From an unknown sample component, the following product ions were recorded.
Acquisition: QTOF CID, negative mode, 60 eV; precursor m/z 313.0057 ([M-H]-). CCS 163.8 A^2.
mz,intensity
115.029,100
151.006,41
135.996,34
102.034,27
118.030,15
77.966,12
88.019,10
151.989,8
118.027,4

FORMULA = C12H11ClN2O4S
SMILES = N#Cc1ccc(S(=O)(=O)N2CCC(C(=O)O)C2)c(Cl)c1
